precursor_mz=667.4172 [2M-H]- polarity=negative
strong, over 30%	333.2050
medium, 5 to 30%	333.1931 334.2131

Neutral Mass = 334.2117
Formula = C16H26N6O2
Fragments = 333.2050 C16H25N6O2-
Instrument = Bruker timsTOF Pro 2
Collision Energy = 20 eV
Ccs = 266.0
